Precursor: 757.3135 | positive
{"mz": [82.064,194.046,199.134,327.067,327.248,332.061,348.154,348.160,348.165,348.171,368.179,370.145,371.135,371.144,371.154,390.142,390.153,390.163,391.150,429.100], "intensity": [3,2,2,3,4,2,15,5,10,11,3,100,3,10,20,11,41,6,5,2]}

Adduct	[2M+Na]+
Formula	C17H20F3N5O
Rdbe	9
Smiles	Cc1c(C(=O)NC2CCCN(CCF)C2)nnn1-c1ccc(F)c(F)c1
Instrument	Bruker timsTOF Pro 2
Collision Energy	60 eV
Ccs	262.4
